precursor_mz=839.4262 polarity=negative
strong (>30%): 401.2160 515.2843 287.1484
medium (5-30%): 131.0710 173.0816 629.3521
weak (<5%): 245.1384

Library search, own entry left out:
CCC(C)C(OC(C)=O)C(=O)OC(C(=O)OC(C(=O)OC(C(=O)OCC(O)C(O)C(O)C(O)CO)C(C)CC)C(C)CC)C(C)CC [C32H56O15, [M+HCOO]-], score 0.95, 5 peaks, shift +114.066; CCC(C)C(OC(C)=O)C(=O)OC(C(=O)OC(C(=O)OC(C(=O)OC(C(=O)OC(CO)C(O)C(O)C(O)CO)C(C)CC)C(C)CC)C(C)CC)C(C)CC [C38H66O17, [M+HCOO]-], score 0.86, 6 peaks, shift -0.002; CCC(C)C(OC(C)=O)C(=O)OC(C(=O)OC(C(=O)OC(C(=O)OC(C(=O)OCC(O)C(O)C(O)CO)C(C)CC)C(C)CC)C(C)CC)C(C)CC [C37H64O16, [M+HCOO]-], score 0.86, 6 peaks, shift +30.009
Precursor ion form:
[M+HCOO]-
What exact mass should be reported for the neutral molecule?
794.4300
What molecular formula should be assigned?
C38H66O17
Give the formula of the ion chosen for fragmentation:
C39H67O19-
What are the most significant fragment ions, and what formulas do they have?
515.2843 C26H43O10-, 401.2160 C20H33O8-, 287.1484 C14H23O6-
Identify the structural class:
Carboxylic acids and derivatives / Hexacarboxylic acids and derivatives
Putative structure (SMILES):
CCC(C)C(OC(C)=O)C(=O)OC(C(=O)OC(C(=O)OC(C(=O)OC(C(=O)OCC(O)C(O)C(O)C(O)CO)C(C)CC)C(C)CC)C(C)CC)C(C)CC
MS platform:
Orbitrap ID-X
Which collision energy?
20% (normalized)
